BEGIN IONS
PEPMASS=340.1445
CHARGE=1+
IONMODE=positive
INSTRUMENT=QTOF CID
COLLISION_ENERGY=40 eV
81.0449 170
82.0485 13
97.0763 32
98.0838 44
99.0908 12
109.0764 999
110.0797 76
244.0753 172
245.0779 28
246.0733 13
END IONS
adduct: [M+H]+
neutral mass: 339.1365
formula: C14H21N5O3S
smiles: CCn1ccnc1CN1CCN(S(=O)(=O)Cc2ccon2)CC1
